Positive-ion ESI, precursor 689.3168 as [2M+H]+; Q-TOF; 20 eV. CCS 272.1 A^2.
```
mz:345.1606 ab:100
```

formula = C19H21FN2O3
